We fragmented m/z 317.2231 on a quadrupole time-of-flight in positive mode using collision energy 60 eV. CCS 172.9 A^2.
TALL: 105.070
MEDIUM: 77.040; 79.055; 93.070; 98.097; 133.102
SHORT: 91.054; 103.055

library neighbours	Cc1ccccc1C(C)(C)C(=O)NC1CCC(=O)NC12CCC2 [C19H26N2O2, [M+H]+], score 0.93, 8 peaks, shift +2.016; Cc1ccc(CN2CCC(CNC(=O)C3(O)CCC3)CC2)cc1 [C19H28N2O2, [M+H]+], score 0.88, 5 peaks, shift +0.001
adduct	[M+H]+
formula	C19H28N2O2
diagnostic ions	77.040 = phenyl
smiles	N(CC1CCN(C(=O)C(C)(C)c2ccccc2C)CC1)C(C)=O
